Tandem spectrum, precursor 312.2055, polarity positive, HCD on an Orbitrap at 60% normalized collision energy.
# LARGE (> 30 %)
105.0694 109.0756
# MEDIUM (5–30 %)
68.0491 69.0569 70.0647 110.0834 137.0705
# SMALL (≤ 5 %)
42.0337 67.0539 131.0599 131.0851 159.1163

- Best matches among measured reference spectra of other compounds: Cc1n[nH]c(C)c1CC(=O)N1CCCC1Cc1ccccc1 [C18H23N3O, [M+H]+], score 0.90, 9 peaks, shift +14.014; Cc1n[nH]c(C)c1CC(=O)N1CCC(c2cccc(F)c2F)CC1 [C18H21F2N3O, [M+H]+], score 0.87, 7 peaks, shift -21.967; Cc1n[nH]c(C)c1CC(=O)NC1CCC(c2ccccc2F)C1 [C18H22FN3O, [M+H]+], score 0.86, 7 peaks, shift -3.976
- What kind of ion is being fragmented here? [M+H]+
- Formula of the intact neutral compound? C19H25N3O
- Substructure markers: 70.0647 = pyrrolinium (proline/pyrrolidine immonium)
- Structural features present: amide; benzene ring; pyrrolidine; pyrazole
- Suggested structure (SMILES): Cc1ccccc1CC1CCCN1C(=O)Cc1c(C)n[nH]c1C
